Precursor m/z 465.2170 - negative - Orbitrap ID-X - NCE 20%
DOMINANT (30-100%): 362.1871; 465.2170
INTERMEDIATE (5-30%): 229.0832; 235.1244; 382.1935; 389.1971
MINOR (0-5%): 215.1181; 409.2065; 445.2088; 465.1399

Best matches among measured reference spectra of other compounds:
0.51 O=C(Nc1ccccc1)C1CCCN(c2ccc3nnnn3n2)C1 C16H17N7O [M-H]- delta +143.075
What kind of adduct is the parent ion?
[M-H]-
Neutral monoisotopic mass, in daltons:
466.2241
Best-fit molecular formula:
C23H27FN8O2
Connectivity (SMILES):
O=C(Nc1ccc(F)c(NC(=O)C2CCCCC2)c1)C1CCN(c2ccc3nnnn3n2)CC1
